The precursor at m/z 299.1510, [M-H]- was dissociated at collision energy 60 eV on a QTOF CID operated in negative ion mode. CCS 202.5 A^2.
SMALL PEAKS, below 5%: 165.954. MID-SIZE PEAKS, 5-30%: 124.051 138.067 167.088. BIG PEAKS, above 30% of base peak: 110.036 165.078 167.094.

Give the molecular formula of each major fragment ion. 167.094 C7H11N4O-; 165.078 C7H9N4O-; 110.036 C4H4N3O-
Can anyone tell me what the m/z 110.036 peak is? C4H4N3O-
Loss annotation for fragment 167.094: C9H8O
Proposed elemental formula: C16H20N4O2
Which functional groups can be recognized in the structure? amide; benzene ring; piperidine
Putative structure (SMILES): C(CC(=O)N1CCC(c2nc(=O)[nH][nH]2)CC1)c1ccccc1
